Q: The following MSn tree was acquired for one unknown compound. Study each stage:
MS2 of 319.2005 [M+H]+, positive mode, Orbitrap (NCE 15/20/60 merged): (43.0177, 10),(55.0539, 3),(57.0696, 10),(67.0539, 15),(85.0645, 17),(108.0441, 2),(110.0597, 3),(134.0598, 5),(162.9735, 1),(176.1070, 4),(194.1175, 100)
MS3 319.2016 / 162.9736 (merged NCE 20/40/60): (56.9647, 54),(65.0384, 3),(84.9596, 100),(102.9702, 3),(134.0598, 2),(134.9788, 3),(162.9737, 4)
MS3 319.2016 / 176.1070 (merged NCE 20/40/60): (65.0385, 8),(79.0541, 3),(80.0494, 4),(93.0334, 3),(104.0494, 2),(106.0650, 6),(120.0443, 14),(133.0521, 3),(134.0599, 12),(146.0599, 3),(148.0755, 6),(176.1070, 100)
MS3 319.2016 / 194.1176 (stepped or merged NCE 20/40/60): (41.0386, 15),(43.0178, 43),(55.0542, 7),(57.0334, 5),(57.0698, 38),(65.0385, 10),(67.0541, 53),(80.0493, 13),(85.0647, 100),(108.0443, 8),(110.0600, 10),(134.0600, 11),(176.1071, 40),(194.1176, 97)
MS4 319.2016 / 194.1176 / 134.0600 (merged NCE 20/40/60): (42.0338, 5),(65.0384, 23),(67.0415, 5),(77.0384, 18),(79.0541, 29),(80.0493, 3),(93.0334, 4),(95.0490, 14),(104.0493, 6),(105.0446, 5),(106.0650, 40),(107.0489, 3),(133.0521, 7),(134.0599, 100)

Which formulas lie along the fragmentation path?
C18H27N2O3+, minus C7H13NO2 gives C11H14NO+
C18H27N2O3+, minus C7H11NO gives C11H16NO2+, minus C3H8O gives C8H8NO+
{"formula": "C18H26N2O3", "smiles": "O=C(Nc1ccccc1OCC1CCCO1)NC1CCCCC1"}
